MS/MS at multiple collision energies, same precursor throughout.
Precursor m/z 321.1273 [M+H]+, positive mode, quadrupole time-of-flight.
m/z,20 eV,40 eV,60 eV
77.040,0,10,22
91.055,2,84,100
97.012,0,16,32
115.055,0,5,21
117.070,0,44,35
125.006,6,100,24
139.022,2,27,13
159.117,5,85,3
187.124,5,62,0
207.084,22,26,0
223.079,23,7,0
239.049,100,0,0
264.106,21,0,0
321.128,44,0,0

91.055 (C7H7+) becomes the base peak at high energy, while 239.049 (C10H11N2O3S+) holds that role at low energy.
Question: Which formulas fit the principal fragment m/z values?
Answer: 239.049 C10H11N2O3S+, 223.079 C12H15O2S+, 207.084 C12H15OS+, 159.117 C12H15+, 139.022 C7H7OS+, 125.006 C6H5OS+, 117.070 C9H9+, 115.055 C9H7+
Question: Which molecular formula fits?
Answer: C16H20N2O3S
Question: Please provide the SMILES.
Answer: Cc1nonc1CS(=O)(=O)c1ccc(C2CCCCC2)cc1
